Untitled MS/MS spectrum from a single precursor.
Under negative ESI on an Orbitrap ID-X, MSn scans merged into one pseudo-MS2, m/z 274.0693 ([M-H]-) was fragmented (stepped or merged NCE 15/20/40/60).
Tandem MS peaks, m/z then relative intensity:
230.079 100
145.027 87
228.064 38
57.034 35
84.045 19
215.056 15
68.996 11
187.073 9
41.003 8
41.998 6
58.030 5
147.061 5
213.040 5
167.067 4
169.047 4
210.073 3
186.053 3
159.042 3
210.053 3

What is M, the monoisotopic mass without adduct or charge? 275.0769
Identify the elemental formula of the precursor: C12H11F3NO3-
Fragment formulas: 230.079 C11H11F3NO-; 228.064 C11H9F3NO-; 145.027 C7H4F3-
Q: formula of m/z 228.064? C11H9F3NO-
What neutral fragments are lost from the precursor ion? CO2 (carbon dioxide) to 230.079; CH2O2 (formic acid (or H2O + CO)) to 228.064
Characteristic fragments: 41.998 = cyanate
Proposed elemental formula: C12H12F3NO3
Ring/double-bond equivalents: 6
Structural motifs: carboxylic acid; amide; benzene ring; trifluoromethyl
Structure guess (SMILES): CC(=O)NC(C)(C(=O)O)c1cccc(C(F)(F)F)c1
